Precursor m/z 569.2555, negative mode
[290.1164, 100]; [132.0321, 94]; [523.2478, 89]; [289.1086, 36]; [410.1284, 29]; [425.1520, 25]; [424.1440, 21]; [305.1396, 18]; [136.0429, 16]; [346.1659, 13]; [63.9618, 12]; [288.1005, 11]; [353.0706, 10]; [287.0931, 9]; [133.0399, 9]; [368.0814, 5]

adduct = [M+HCOO]-
neutral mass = 524.2570
candidate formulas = C19H44Cl2FN6O3P (-0.1 ppm), C27H36N6O3S (+0.6 ppm), C21H44ClF3N4OS2 (-4.6 ppm); 149 CHNOPSFCl formulas within 5 ppm
formula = C27H36N6O3S
class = Benzenoids > Benzene and substituted derivatives > Benzenesulfonamides
smiles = Cc1cnc(Nc2ccc(OCCN3CCCC3)cc2)nc1Nc1cccc(S(=O)(=O)NC(C)(C)C)c1
name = Fedratinib
instrument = Orbitrap ID-X
collision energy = NCE 15/20/60 merged
